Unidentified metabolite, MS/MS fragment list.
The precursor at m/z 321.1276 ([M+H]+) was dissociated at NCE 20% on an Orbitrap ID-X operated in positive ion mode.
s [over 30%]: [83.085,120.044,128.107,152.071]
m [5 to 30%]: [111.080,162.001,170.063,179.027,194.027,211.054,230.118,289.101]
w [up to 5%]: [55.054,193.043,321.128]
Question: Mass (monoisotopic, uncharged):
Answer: 320.1195
Question: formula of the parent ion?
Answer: C16H21N2O3S+
Question: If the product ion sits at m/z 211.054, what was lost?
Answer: C7H10O
Question: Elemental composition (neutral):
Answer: C16H20N2O3S
Question: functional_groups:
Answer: ester; amide; methoxy; aniline nitrogen; benzene ring
Question: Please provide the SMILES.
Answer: C1CCCCC1C(=O)NC(=S)Nc1ccccc1C(=O)OC
